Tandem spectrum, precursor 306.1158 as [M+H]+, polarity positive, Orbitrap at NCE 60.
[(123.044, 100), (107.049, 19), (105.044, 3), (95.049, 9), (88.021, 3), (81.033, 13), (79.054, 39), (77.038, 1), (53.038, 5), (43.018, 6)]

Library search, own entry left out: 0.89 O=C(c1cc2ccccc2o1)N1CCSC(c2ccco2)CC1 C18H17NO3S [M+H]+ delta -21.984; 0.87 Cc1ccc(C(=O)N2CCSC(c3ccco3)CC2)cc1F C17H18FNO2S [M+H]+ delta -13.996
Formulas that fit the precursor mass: C16H19NO3S (-0.1 ppm), C10H18F3NO6 (-0.3 ppm), C9H19N7OS2 (-2.4 ppm), C17H12FN5 (+2.8 ppm), C9H13F6N5 (+3.3 ppm); 21 CHNOPSFCl formulas within 5 ppm
What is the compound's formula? C16H19NO3S
Q: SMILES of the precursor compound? Cc1cc(C(=O)N2CCSC(c3ccco3)CC2)c(C)o1
